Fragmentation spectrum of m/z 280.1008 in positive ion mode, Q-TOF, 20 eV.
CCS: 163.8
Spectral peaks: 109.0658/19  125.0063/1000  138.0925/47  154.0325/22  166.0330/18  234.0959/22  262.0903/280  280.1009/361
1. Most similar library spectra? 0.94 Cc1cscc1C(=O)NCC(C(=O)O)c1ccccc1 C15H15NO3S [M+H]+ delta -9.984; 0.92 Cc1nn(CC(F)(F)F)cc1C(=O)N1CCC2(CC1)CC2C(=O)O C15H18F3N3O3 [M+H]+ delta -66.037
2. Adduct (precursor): [M+H]+
3. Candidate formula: C14H17NO3S
4. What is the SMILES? Cc1cscc1C(=O)N1CCC2(CC1)CC2C(=O)O
